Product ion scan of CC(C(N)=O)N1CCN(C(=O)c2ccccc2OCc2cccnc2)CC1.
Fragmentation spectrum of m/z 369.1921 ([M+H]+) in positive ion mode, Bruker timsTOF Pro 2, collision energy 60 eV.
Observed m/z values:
[65.039,8%],[83.060,2%],[84.068,4%],[92.049,100%],[111.091,3%],[113.107,8%],[121.029,4%]
